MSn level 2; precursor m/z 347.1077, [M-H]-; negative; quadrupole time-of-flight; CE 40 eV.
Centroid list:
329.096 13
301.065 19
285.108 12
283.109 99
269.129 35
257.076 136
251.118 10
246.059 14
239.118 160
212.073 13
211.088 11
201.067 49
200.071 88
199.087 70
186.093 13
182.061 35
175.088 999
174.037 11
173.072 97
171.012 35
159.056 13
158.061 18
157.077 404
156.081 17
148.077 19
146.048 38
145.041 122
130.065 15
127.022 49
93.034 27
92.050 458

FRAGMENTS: 175.088 C10H11N2O-, 157.077 C10H9N2-, 92.050 C6H6N-
FORMULA: C17H20N2O4S
RDBE: 9
SMILES: O=C(CC1(C(=O)O)CCSC1)Nc1ccccc1C(=O)NC1CC1
NAME: 3-({[2-(cyclopropylcarbamoyl)phenyl]carbamoyl}methyl)thiolane-3-carboxylic acid
